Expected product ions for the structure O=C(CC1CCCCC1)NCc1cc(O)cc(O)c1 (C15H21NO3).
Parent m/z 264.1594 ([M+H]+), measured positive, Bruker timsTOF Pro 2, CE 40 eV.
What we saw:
# >30%
123.044 [C7H7O2+]
# 5-30%
95.050 [C6H7O+]
# <5%
68.998
